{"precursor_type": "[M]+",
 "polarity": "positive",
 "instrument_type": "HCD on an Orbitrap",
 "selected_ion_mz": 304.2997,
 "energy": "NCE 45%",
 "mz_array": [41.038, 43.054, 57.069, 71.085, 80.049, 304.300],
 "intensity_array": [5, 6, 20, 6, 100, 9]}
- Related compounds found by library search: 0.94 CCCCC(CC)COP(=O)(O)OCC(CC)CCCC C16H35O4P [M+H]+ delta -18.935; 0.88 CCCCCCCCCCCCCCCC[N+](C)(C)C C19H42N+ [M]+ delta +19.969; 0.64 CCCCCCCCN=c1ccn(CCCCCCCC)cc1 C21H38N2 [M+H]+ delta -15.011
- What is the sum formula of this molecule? C21H38N+
- Which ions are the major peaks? 80.049 C5H6N+; 71.085 C5H11+; 57.069 C4H9+
- Predicted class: Pyridinium derivatives
- Give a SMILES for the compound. C(CC)CCCCCCCCCCCCC[n+]1ccccc1
- Compound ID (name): Cetylpyridinium
